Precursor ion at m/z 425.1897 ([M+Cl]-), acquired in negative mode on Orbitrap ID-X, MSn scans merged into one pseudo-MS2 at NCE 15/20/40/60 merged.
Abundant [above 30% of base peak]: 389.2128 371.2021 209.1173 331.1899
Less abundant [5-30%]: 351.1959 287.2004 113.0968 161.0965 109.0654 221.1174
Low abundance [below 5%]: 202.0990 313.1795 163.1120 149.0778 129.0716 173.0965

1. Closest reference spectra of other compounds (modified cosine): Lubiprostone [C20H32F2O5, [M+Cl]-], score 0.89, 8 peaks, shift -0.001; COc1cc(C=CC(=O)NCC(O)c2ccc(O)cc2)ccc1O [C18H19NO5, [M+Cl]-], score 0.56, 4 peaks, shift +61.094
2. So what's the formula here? C20H32F2O5
3. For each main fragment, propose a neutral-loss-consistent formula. 389.2128 C20H31F2O5-, 371.2021 C20H29F2O4-, 331.1899 C20H27O4-, 209.1173 C12H17O3-, 113.0968 C7H13O-
4. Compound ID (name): Prostan-1-oic acid, 16,16-difluoro-11-hydroxy-9,15-dioxo-, (11alpha)-
5. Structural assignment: CCCCC(F)(F)C(=O)CCC1C(O)CC(=O)C1CCCCCCC(=O)O
